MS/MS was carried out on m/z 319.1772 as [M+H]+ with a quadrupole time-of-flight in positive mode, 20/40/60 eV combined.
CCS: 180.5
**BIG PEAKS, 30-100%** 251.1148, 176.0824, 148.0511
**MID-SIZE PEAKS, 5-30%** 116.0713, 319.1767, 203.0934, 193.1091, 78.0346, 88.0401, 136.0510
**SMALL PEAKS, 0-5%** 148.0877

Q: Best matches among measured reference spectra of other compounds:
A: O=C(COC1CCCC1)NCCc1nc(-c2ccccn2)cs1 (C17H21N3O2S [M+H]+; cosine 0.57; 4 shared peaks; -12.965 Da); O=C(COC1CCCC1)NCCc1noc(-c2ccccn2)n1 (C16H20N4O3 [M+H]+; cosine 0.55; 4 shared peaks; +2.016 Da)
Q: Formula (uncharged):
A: C16H22N4O3
Q: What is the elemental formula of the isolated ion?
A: C16H23N4O3+
Q: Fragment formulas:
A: 251.1148 C11H15N4O3+; 203.0934 C10H11N4O+; 176.0824 C9H10N3O+; 148.0511 C7H6N3O+; 116.0713 C5H10NO2+
Q: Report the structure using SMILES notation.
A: O=C(COC1CCCC1)NCCCn1nc2ccccn2c1=O
